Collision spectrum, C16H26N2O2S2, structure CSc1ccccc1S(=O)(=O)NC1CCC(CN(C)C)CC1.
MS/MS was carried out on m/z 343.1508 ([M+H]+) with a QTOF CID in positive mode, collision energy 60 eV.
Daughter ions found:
```
    156.978, 7 [C6H5OS2+]
    139.023, 5
    125.006, 8 [C6H5OS+]
    123.027, 26 [C7H7S+]
    110.097, 5 [C7H12N+]
    97.011, 11 [C5H5S+]
    96.081, 5 [C6H10N+]
    95.086, 100 [C7H11+]
    95.050, 4
    93.071, 31 [C7H9+]
    91.055, 18 [C7H7+]
    82.065, 12 [C5H8N+]
    79.054, 29 [C6H7+]
    77.039, 39 [C6H5+]
    67.055, 69 [C5H7+]
    65.039, 4 [C5H5+]
```
CCS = 186.1
